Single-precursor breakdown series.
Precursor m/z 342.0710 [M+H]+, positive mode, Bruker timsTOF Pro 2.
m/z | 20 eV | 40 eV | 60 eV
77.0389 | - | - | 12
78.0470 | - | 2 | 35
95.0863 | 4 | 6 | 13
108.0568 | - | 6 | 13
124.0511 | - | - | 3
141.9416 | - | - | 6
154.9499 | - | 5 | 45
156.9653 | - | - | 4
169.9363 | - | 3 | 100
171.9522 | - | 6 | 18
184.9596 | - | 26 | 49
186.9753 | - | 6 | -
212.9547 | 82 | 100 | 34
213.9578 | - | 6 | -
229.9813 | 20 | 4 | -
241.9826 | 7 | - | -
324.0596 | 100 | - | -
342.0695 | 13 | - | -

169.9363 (C6H3BrO+) becomes the base peak at high energy, while 324.0596 (C15H19BrNO2+) holds that role at low energy.
- What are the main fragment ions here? 324.0596 C15H19BrNO2+, 229.9813 C8H9BrNO2+, 212.9547 C8H6BrO2+, 184.9596 C7H6BrO+, 171.9522 C6H5BrO+, 169.9363 C6H3BrO+, 154.9499 C6H4Br+, 108.0568 C7H8O+
- Identify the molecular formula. C15H20BrNO3
- Identify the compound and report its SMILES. COc1ccc(Br)c(C(=O)NCC2CCCCC2O)c1
